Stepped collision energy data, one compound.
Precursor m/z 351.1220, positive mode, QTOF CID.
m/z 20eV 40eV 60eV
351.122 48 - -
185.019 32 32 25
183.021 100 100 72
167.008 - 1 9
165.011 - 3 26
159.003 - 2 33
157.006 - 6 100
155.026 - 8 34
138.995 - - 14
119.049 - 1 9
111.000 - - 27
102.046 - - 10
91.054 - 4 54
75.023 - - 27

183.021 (C9H8ClO2+) is most intense at low collision energy but is overtaken by 157.006 (C7H6ClO2+) at high collision energy.
1. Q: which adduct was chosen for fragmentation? [M+H]+
2. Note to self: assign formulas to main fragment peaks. 183.021 C9H8ClO2+, 165.011 C9H6ClO+, 157.006 C7H6ClO2+, 155.026 C8H8ClO+, 138.995 C7H4ClO+, 111.000 C6H4Cl+, 91.054 C7H7+, 75.023 C6H3+
3. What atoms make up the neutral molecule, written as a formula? C16H19ClN4O3
4. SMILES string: N1(Cc2cc(Cl)c3c(c2)OCCO3)CC(OC)C(c2c[nH]nn2)C1
